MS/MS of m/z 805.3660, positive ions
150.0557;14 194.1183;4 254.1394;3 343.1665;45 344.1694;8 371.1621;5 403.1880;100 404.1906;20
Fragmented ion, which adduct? [2M+H]+
State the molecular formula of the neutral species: C21H26N2O6
In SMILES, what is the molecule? COC(=O)C1(NC(=O)C2CC(=O)N(c3ccc4c(c3)OCO4)C2)CCC(C)CC1
Exam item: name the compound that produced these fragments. methyl 1-[1-(1,3-dioxaindan-5-yl)-5-oxopyrrolidine-3-amido]-4-methylcyclohexane-1-carboxylate
MS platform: Bruker timsTOF Pro 2
Which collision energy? stepped 20/40/60 eV
Collision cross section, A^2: 281.2
